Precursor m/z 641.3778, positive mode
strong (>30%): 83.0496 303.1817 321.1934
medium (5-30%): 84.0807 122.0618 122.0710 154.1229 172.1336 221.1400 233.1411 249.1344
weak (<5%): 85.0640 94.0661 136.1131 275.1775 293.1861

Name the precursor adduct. [2M+H]+. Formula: C16H24N4O3. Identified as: 7,7-dimethyl-9-(4,5,6,7-tetrahydro-1H-1,2,3-benzotriazole-4-carbonyl)-2,6-dioxa-9-azaspiro[4.5]decane. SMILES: CC1(C)CN(C(=O)C2CCCc3[nH]nnc32)CC2(CCOC2)O1. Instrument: Bruker timsTOF Pro 2. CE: 60 eV. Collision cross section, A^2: 244.2.
